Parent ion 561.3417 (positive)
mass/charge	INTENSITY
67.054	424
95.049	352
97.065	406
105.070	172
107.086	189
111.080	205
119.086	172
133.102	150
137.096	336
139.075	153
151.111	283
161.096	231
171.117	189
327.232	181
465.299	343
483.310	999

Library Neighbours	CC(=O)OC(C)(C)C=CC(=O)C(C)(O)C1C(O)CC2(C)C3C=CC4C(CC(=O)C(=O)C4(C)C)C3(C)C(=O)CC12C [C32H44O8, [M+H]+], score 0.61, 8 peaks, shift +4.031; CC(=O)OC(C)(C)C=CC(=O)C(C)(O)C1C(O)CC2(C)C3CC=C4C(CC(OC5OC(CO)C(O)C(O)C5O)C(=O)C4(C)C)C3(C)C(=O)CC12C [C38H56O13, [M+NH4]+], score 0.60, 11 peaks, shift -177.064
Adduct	[M+H]+
Neutral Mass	560.3349
Candidate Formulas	C20H49ClN10O4S (-0.6 ppm), C32H48O8 (-0.9 ppm), C36H46ClFN2 (+1.9 ppm), C29H48N6OS2 (+2.4 ppm), C26H49F4N2O4P (-3.9 ppm); 103 CHNOPSFCl formulas within 5 ppm
Formula	C32H48O8
Rdbe	9
Smiles	CC(=O)OC(C)(C)C=CC(=O)C(C)(O)C1C(O)CC2(C)C3CC=C4C(CC(O)C(O)C4(C)C)C3(C)C(=O)CC12C
Name	CUCURBITACIN Q1
Main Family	Elaeocarpaceae
Instrument	Orbitrap ID-X
Collision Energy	NCE 20/30/60 merged
